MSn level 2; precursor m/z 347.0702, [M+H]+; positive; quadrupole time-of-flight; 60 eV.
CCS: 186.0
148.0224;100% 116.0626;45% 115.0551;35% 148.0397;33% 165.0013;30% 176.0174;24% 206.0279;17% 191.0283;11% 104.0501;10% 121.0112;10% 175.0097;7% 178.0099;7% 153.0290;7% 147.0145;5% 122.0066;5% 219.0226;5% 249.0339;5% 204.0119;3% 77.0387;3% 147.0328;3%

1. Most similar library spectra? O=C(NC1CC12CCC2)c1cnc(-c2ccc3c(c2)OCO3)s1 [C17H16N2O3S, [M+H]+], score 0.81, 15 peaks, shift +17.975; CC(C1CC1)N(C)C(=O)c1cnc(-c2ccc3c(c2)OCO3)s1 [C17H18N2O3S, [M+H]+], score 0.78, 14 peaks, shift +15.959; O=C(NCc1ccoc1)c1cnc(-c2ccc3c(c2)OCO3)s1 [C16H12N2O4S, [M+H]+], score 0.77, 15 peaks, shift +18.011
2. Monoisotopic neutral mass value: 346.0623
3. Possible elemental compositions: C10H20Cl2N4O3S (-1.1 ppm), C16H14N2O5S (+1.7 ppm), C17H7FN6O2 (+4.3 ppm), C8H10F4N6O5 (-5.7 ppm); 119 CHNOPSFCl formulas within 10 ppm
4. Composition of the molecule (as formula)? C16H14N2O5S
5. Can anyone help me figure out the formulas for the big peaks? 206.0279 C10H8NO2S+, 176.0174 C9H6NOS+, 148.0224 C8H6NS+
6. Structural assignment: C(NC(=O)c1cnc(-c2ccc3c(c2)OCO3)s1)(C(=O)O)C1CC1
